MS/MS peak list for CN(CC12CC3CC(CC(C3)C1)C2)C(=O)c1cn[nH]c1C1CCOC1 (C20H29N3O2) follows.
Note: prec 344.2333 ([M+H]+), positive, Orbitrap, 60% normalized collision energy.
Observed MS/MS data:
81.0696 27 = C6H9+
93.0696 44 = C7H9+
107.0853 28 = C8H11+
119.0602 77 = C7H7N2+
137.0709 21 = C7H9N2O+
147.0552 18 = C8H7N2O+
149.1324 100 = C11H17+
180.1749 60 = C12H22N+
